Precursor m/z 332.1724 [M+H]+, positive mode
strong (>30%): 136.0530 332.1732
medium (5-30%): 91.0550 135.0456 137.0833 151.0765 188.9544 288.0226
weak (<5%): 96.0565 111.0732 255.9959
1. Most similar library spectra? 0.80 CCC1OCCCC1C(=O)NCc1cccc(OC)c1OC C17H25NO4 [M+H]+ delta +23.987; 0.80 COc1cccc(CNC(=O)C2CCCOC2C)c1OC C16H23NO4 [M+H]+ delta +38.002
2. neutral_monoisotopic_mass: 331.1644
3. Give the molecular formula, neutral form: C16H21N5O3
4. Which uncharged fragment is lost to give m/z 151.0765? C7H11N5O
5. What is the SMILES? COc1cccc(CNC(=O)C2Cn3c(C)nnc3CN2)c1OC
6. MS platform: Bruker timsTOF Pro 2
7. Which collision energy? 20/40/60 eV combined
8. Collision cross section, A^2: 167.7
